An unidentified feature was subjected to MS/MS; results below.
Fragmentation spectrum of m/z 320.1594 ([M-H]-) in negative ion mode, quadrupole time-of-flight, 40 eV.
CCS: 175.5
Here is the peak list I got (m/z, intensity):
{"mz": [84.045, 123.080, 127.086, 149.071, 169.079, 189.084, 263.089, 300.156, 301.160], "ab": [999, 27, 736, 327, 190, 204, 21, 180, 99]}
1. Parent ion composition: C14H21F3N3O2-
2. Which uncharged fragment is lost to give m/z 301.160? F
3. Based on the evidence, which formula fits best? C14H22F3N3O2
4. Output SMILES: FC(F)(F)CN1CCC(C(=O)NCCNC(=O)C2CC2)CC1
